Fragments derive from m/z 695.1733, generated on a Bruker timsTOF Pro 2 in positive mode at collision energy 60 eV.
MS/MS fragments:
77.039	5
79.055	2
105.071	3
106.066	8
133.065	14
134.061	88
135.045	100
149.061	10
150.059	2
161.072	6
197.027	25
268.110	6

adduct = [2M+H]+
formula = C17H17NO5S
smiles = O=C(O)c1cccc(CNS(=O)(=O)c2ccc3c(c2)CCCO3)c1
